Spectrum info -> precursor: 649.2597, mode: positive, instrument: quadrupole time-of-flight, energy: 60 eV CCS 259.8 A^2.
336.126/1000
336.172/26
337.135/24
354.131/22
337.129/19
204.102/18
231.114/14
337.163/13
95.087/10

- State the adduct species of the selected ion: [2M+Na]+
- Neutral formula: C15H23NO4S
- Which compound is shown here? 4-[4-methoxy-2-methyl-5-(propan-2-yl)benzenesulfonyl]morpholine
- Structure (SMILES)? COc1cc(C)c(S(=O)(=O)N2CCOCC2)cc1C(C)C
